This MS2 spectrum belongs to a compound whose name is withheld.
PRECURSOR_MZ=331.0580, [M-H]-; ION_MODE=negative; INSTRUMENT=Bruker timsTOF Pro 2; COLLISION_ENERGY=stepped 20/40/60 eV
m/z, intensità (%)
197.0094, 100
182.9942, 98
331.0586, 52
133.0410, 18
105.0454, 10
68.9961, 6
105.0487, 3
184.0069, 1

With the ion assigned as [M-H]-, the free molecule has mass 331.0580 + 1.0073 = 332.0653.
Exam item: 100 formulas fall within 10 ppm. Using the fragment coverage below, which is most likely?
C13H12ClF3N4O +0.3 ppm, 100%
C12H12F3N4O2P +0.8 ppm, 100%
C11H8F4N6O2 +2.4 ppm, 100%
Coverage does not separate C13H12ClF3N4O from C11H8F4N6O2; the formula is C13H12ClF3N4O (+0.3 ppm, RDBE 8).
Going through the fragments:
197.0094 C6H5ClF3N2-, loss of C7H6N2O
182.9942 C5H3ClF3N2-, loss of C8H8N2O
133.0410 C7H5N2O-, loss of C6H6ClF3N2
105.0454 C6H5N2-, loss of C7H6ClF3N2O
68.9961 CF3-, loss of C12H11ClN4O
What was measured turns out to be Cc1c(Cl)c(C(F)(F)F)nn1CC(=O)NCc1cccnc1, i.e. C13H12ClF3N4O.
